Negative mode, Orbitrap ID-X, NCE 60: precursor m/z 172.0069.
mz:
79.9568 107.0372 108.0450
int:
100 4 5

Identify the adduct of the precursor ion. [M-H]-. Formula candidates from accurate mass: C4H9F2NS2 (-1.6 ppm), C6H7NO3S (-2.8 ppm), C4HF2N5O (-4.3 ppm). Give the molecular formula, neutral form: C6H7NO3S. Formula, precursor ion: C6H6NO3S-. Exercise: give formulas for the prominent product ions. 79.9568 O3S-. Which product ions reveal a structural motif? 79.9568 = SO3 radical anion. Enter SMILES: Nc1ccccc1S(=O)(=O)O. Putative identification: 2-Aminobenzenesulfonic acid.
